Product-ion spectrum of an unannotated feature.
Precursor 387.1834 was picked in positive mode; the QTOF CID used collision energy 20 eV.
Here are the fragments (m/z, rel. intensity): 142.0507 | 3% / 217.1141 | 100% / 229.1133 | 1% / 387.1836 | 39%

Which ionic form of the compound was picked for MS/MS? [M+H]+
Neutral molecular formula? C20H23FN4O3
Structural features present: amide; lactam; benzene ring; morpholine; imidazole; aryl fluoride
Please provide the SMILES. CC1(C)CN(C(=O)CN2CCOCC2=O)C1c1nccn1-c1ccc(F)cc1
